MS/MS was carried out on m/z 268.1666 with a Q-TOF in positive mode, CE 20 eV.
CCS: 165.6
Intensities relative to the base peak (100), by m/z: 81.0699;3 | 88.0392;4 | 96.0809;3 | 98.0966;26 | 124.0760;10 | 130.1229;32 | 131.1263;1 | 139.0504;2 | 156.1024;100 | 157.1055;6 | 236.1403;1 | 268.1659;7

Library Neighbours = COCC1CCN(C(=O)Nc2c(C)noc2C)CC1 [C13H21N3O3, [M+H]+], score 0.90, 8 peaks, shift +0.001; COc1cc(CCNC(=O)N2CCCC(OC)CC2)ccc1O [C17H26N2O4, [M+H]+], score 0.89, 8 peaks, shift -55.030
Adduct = [M+H]+
Neutral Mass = 267.1583
Formula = C13H21N3O3
Precursor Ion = C13H22N3O3+
Groups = methoxy; urea; piperidine
Smiles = COCC1CCN(C(=O)NCc2cc(C)no2)CC1
